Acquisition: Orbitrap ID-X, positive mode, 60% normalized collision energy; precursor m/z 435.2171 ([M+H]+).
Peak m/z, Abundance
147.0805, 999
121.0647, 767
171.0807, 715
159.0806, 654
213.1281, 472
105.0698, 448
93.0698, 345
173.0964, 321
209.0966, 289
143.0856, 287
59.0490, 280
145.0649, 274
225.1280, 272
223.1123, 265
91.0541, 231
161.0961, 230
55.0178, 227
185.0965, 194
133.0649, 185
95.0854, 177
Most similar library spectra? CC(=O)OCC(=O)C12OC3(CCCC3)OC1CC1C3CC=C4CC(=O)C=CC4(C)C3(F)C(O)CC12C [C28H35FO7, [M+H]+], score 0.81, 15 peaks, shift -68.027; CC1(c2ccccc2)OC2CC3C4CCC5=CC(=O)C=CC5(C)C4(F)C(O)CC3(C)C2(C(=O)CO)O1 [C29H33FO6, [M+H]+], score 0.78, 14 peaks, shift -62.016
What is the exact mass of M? 434.2105
Formulas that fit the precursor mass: C24H31FO6 (-1.5 ppm), C15H31ClN10OS (+1.5 ppm), C21H23FN10 (+1.6 ppm), C14H31N10O2PS (+1.9 ppm), C17H36FO9P (+4.0 ppm); 73 CHNOPSFCl formulas within 5 ppm
Anyone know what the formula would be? C24H31FO6
What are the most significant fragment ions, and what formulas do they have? 213.1281 C12H18FO2+; 173.0964 C12H13O+; 171.0807 C12H11O+; 159.0806 C11H11O+; 147.0805 C10H11O+; 121.0647 C8H9O+; 105.0698 C8H9+; 93.0698 C7H9+
